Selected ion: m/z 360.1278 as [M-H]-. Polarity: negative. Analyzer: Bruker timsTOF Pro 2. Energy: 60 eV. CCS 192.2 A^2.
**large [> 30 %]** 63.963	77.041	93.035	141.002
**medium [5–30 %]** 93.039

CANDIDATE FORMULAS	C19H23NO4S (+0.8 ppm), C10H24ClN5O7 (-3.7 ppm), C17H20FN5OS (-6.0 ppm); 79 CHNOPSFCl formulas within 10 ppm
FORMULA	C19H23NO4S
GROUPS	amide, sulfone, benzene ring, furan
SMILES	O=C(NC1CCCCCC1)c1ccc(CS(=O)(=O)c2ccccc2)o1
